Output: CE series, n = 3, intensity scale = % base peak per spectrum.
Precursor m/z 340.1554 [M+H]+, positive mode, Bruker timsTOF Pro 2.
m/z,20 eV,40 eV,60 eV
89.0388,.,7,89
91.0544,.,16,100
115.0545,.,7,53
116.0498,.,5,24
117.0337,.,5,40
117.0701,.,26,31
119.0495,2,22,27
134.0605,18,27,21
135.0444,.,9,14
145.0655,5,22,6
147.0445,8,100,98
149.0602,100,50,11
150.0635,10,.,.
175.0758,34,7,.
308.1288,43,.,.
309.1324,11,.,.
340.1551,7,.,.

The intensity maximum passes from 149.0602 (C9H9O2+) at low energy to 91.0544 (C7H7+) at high energy.
Molecular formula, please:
C20H21NO4
Annotation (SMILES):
COCc1ccccc1C(=O)NCC1(c2ccc3c(c2)OCO3)CC1
